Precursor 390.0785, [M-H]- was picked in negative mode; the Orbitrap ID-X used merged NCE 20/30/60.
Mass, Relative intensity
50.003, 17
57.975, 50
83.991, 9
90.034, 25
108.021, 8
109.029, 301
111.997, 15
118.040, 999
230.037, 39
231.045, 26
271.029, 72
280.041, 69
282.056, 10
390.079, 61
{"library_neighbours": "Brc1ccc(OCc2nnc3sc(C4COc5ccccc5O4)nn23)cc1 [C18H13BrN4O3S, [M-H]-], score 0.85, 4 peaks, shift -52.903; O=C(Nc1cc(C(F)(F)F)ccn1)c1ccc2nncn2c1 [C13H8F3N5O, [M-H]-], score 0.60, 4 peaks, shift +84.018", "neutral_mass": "391.0851", "formula": "C18H13N7O2S", "groups": "benzene ring", "smiles": "c1ccc2c(c1)OCC(c1nn3c(Cn4nnc5ccccc54)nnc3s1)O2"}
